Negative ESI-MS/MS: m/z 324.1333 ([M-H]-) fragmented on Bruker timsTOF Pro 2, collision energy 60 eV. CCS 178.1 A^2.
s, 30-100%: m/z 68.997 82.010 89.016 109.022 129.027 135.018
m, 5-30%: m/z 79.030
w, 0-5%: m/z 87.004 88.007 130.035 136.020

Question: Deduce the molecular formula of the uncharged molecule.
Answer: C16H18F3N3O
Question: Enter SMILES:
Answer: CC(CCc1ccccc1)NC(=O)Cn1ccc(C(F)(F)F)n1
